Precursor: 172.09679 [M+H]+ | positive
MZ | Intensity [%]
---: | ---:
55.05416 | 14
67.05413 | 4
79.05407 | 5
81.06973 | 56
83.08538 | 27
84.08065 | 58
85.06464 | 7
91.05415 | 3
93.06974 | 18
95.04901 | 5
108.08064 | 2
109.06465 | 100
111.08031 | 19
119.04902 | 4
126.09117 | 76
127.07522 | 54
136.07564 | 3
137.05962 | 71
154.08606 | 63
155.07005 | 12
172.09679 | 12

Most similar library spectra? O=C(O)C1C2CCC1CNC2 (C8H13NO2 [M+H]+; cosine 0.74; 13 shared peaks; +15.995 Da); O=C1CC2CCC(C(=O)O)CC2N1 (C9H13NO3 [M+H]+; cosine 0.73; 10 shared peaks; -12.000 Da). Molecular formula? C8H13NO3. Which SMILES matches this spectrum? CC1(CCC(=O)O)CCC(=O)N1. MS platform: Orbitrap ID-X. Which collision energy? NCE 30.
